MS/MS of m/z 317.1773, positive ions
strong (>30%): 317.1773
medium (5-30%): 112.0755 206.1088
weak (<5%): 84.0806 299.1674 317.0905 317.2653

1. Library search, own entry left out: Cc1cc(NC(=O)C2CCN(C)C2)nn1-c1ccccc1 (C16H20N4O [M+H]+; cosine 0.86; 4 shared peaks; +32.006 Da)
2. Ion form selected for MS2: [M+H]+
3. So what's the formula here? C17H21FN4O
4. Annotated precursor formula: C17H22FN4O+
5. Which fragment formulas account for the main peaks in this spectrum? 206.1088 C11H13FN3+; 112.0755 C6H10NO+
6. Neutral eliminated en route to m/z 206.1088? C6H9NO
7. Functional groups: amide; tertiary amine; benzene ring; pyrrolidine; pyrazole; aryl fluoride
8. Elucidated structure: Cc1cc(C)n(-c2ccc(NC(=O)C3CCN(C)C3)cc2F)n1
9. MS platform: Orbitrap ID-X
10. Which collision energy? NCE 15%
